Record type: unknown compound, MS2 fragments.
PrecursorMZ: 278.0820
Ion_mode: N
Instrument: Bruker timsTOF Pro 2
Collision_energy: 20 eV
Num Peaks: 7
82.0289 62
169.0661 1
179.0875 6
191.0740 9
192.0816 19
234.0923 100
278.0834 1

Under [M-H]-, neutral M equals 278.0820 + 1.0073 = 279.0893 Da.
A 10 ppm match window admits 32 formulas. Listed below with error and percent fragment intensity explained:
C7H11F2N7O3 +0.5 ppm, 100%
C17H13NO3 -1.0 ppm, 100%
C8H15FN5O3P -1.4 ppm, 100%
C9H17N3O5S +1.4 ppm, 100%
C9H14FN3O6 +9.4 ppm, 100%
Equal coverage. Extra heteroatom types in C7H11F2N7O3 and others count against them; C17H13NO3 stands (-1.0 ppm, RDBE 12).
Given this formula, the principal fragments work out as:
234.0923 C16H12NO-, loss of carbon dioxide (CO2)
192.0816 C14H10N-, loss of C3H2O3
191.0740 C14H9N-, loss of C3H3O3
82.0289 C4H4NO-, loss of C13H8O2
Observed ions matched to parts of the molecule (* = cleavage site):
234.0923 *c1c(-c2ccc(-c3ccccc3)cc2)noc1C
82.0289 *c1noc(C)c1*
Identified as Cc1onc(-c2ccc(-c3ccccc3)cc2)c1C(=O)O (molecular formula C17H13NO3).
